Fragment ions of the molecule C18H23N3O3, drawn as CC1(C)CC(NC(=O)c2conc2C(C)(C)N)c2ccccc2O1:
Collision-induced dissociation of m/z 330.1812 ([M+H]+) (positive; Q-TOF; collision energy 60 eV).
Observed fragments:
m/z 77.039 / 19; 91.055 / 79; 105.071 / 39; 107.050 / 100; 119.050 / 32; 128.063 / 19; 131.050 / 26; 132.058 / 35; 133.066 / 38; 145.066 / 20; 146.073 / 59; 161.097 / 43.
Ion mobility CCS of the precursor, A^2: 186.6
